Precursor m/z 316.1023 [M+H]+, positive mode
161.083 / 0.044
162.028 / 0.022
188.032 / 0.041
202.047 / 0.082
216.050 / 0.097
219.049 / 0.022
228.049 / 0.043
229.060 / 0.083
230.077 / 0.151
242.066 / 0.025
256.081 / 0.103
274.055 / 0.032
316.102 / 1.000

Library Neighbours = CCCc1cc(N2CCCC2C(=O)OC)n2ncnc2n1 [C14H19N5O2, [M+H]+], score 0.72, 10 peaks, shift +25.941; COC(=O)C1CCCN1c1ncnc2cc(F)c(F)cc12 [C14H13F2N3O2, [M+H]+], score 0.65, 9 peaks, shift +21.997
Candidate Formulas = C12H12F3N5O2 (+2.3 ppm), C14H21NO3S2 (-4.0 ppm), C13H21Cl2F2NO (-5.7 ppm), C9H16F3N5O2S (-8.4 ppm), C8H19Cl2N7O2 (-8.6 ppm); 45 CHNOPSFCl formulas within 10 ppm
Formula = C12H12F3N5O2
Fragments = 256.081 C10H9F3N5+; 228.049 C8H5F3N5+; 216.050 C7H5F3N5+
Smiles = n1cnn2c(N3CCCC3C(=O)OC)cc(C(F)(F)F)nc12
Instrument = Bruker timsTOF Pro 2
Collision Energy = stepped 20/40/60 eV
Ccs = 163.6
